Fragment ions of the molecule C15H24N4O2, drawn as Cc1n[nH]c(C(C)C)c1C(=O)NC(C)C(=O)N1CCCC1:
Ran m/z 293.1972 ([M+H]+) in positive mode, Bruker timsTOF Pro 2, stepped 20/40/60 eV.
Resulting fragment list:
72.0812[5] <C4H10N+>,83.0607[3] <C4H7N2+>,95.0609[3] <C5H7N2+>,108.0684[2] <C6H8N2+>,109.0401[5] <C5H5N2O+>,123.0559[6] <C6H7N2O+>,123.0922[6] <C7H11N2+>,133.0767[3] <C8H9N2+>,135.0558[3] <C7H7N2O+>,136.0634[3] <C7H8N2O+>,143.1183[2] <C7H15N2O+>,151.0872[100] <C8H11N2O+>,194.1293[29] <C10H16N3O+>,222.1245[16] <C11H16N3O2+>,293.1978[6] <C15H25N4O2+>
Collision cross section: 179.4
